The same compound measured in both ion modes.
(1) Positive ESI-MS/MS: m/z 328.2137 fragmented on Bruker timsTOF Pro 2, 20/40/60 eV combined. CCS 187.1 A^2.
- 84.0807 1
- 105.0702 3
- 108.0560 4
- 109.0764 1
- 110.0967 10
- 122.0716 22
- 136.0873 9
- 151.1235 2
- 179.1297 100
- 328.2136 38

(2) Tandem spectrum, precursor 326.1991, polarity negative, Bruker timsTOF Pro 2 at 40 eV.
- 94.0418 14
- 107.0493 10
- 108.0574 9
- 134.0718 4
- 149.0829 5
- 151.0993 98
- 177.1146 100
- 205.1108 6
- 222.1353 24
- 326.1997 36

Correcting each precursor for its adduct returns 327.2064 from 328.2137 as [M+H]+, 327.2064 from 326.1991 as [M-H]-.
Molecular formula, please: C18H25N5O
Major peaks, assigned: from the [M+H]+ precursor, 179.1297 C9H15N4+, 136.0873 C7H10N3+, 122.0716 C6H8N3+, 110.0967 C7H12N+, 108.0560 C5H6N3+
Structure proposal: Cc1ccc(CNC(=O)C(C)N2CCC(c3nnc[nH]3)CC2)cc1
